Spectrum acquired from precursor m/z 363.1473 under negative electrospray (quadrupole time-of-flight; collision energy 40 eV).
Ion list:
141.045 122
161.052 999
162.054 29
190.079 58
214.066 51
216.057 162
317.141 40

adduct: [M+HCOO]-
fragments: 317.141 C16H18FN4O2-, 216.057 C11H7FN3O-, 190.079 C10H9FN3-, 161.052 C9H6FN2-, 141.045 C9H5N2-
formula: C16H19FN4O2
smiles: CC1(NC(=O)NCc2ccc(-n3ccnc3)c(F)c2)CCOC1
name: 1-{[3-fluoro-4-(1H-imidazol-1-yl)phenyl]methyl}-3-(3-methyloxolan-3-yl)urea
